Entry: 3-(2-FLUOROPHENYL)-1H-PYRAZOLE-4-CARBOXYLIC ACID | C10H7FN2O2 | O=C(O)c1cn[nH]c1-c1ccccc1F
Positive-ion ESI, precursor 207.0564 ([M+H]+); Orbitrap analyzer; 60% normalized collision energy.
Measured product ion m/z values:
89.0386 999
104.0495 161
107.0292 278
109.0448 429
114.0339 155
116.0495 874
122.0401 271
133.0449 473
134.0401 810
134.0599 219
162.0350 640
189.0460 328
